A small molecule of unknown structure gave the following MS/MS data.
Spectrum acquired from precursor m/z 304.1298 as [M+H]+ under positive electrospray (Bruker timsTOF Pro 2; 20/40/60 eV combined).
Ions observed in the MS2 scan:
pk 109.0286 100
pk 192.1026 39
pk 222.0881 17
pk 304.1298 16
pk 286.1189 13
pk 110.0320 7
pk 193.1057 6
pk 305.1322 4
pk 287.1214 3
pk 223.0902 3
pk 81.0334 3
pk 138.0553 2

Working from [M+H]+: M = 304.1298 - 1.0073 = 303.1225 Da.
Formula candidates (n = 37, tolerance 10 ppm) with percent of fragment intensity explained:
C15H17N3O4 +2.0 ppm, 95%
C13H22NO5P -3.4 ppm, 93%
C10H18ClN7O2 +4.9 ppm, 95%
C9H18N7O3P +5.4 ppm, 95%
C13H14FN7O -6.1 ppm, 95%
Parsimony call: C15H17N3O4 (+2.0 ppm, RDBE 9) beats C10H18ClN7O2, which covers the fragments equally but needs more heteroatom kinds.
Identify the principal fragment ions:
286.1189 C15H16N3O3+, loss of water (H2O)
222.0881 C10H12N3O3+, loss of C5H6O
192.1026 C11H14NO2+, loss of C4H4N2O2
109.0286 C6H5O2+, loss of C9H13N3O2
The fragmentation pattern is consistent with c1(C)ccoc1C(=O)N1CCCC(n2cc(C(=O)O)cn2)C1, formula C15H17N3O4.
